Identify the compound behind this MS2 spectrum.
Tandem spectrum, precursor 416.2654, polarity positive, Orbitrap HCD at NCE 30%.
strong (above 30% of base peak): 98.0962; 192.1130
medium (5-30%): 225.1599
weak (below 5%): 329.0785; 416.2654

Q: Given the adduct [M+H]+, what is the neutral mass? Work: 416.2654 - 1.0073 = 415.2581 Da.
25 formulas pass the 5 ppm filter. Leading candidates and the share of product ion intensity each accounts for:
C22H33N5O3 -0.5 ppm, 98%
C17H34ClN9O +1.5 ppm, 98%
C16H34N9O2P +2.0 ppm, 98%
C19H34FN5O4 -3.3 ppm, 98%
C20H38N3O4P -4.5 ppm, 98%
Fragment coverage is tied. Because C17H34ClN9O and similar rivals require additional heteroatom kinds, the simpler C22H33N5O3 is chosen (-0.5 ppm; RDBE 9).
Proposed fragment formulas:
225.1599 C12H21N2O2+, loss of C10H13N3O
192.1130 C10H14N3O+, loss of C12H20N2O2
98.0962 C6H12N+, loss of C16H22N4O3
Which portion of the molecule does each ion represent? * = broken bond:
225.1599 *CC1CCN(C(=O)NC2CCOCC2)CC1
192.1130 *Oc1ccc2nc(C(C)(C)C)cn2n1
98.0962 *CC1CCN(*)CC1
Formula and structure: C22H33N5O3; C1CC(COc2ccc3nc(C(C)(C)C)cn3n2)CCN1C(=O)NC1CCOCC1
